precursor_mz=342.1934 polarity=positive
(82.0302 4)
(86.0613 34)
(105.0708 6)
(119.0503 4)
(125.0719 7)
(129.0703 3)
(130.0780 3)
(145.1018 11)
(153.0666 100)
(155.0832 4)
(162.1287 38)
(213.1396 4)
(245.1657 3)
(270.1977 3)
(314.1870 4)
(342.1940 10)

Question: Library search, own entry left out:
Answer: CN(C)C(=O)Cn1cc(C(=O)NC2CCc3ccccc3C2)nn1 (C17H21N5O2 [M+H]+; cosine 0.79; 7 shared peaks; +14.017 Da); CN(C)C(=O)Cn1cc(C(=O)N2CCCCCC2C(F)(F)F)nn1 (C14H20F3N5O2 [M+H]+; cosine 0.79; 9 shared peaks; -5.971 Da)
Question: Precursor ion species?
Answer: [M+H]+
Question: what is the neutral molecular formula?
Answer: C18H23N5O2
Question: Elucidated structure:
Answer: Cc1ccccc1C1CCN(C(=O)c2cn(CC(=O)N(C)C)nn2)C1
Question: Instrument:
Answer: Bruker timsTOF Pro 2
Question: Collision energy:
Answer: stepped 20/40/60 eV
Question: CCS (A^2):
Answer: 188.1
